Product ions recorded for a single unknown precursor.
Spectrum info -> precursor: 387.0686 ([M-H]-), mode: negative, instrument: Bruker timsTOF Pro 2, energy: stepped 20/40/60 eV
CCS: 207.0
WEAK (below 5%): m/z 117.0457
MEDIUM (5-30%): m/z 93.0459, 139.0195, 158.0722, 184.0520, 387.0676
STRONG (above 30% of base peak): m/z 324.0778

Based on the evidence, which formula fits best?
C18H17ClN4O2S
Proposed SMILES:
Cc1c(C(=O)Nc2ccc(Cl)c(CS(C)=O)c2)cnn1-c1ccccn1
